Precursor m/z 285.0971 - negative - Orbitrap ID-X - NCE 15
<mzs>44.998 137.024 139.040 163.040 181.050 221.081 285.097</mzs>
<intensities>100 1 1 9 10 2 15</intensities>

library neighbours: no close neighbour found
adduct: [M+HCOO]-
neutral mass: 240.0998
formula: C12H16O5
fragments: 181.050 C9H9O4-, 163.040 C9H7O3-
np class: Terpenoids; Meroterpenoids
name: Acremine I
smiles: CC(C)(O)C1OC1C1=CC(=O)C2(C)OC2C1O
